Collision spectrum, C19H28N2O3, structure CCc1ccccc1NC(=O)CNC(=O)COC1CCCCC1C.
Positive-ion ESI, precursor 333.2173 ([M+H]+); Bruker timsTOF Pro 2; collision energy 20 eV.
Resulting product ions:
[88.040, 0.10][C3H6NO2+] [97.101, 0.23][C7H13+] [116.035, 0.23][C4H6NO3+] [122.097, 1.00][C8H12N+] [212.128, 0.14][C11H18NO3+] [237.124, 0.17][C12H17N2O3+]
CCS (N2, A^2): 186.1
